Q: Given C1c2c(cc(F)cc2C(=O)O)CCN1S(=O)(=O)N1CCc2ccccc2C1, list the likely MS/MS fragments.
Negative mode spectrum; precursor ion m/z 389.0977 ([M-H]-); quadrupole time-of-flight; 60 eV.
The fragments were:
63.9613|0.042(O2S-) 64.9689|0.028(HO2S-) 95.0293|0.070(CH7N2OS-) 101.0392|0.084(C8H5-) 121.0456|1.000(C8H6F-) 123.0610|0.022(C8H8F-) 130.0658|0.035(C9H8N-) 134.0415|0.027(C8H5FN-) 148.0563|0.100(C9H7FN-) 150.0708|0.024(C9H9FN-)
165.0363|0.025(C9H6FO2-)
CCS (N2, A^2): 197.6
